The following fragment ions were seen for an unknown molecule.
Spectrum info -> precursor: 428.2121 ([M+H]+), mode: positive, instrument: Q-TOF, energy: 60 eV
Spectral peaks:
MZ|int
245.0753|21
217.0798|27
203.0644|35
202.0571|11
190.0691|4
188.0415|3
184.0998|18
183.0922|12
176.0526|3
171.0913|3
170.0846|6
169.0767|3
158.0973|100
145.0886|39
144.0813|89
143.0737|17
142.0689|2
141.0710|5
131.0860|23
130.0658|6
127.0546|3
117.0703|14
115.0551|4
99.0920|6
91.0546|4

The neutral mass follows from [M+H]+ as 428.2121 - 1.0073 = 427.2048 Da.
Accurate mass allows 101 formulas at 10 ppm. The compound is C22H29N5O2S (+1.5 ppm, 11 rings plus double bonds).
Main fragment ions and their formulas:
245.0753 C13H13N2OS+, loss of C9H17N3O
217.0798 C12H13N2S+, loss of C10H17N3O2
203.0644 C11H11N2S+, loss of C11H19N3O2
202.0571 C11H10N2S+, loss of C11H20N3O2
170.0846 C11H10N2+, loss of C11H20N3O2S
99.0920 C5H11N2+, loss of C17H19N3O2S
91.0546 C7H7+, loss of C15H23N5O2S
Conclusion: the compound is Cc1ccc(C)c(-n2ccnc2SCC(=O)N2CCN(CC(=O)NC3CC3)CC2)c1, formula C22H29N5O2S.
